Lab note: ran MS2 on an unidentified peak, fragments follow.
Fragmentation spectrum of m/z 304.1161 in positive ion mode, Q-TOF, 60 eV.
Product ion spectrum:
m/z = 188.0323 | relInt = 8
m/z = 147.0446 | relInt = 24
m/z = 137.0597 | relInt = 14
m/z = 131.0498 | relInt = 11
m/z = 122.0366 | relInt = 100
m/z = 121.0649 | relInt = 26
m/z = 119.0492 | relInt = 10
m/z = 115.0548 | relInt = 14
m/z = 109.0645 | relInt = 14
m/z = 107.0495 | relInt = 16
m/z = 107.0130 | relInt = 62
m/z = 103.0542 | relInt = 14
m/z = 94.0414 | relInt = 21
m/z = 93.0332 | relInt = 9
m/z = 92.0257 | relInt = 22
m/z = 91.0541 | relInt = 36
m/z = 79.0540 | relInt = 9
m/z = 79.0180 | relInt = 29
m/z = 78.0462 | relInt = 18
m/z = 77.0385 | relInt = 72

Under [M+H]+, neutral M equals 304.1161 - 1.0073 = 303.1088 Da.
44 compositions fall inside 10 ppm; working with C14H16F3NO3 (+2.0 ppm; RDBE 6).
Identify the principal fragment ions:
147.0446 C9H7O2+, loss of C5H10F3NO
122.0366 C7H6O2+, loss of C7H11F3NO
121.0649 C8H9O+, loss of C6H8F3NO2
92.0257 C6H4O+, loss of C8H13F3NO2
91.0541 C7H7+, loss of C7H10F3NO3
79.0180 C5H3O+, loss of C9H14F3NO2
77.0385 C6H5+, loss of C8H12F3NO3; phenyl
Result: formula C14H16F3NO3, SMILES C=CCN(CC(F)(F)F)C(=O)c1cc(OC)cc(OC)c1
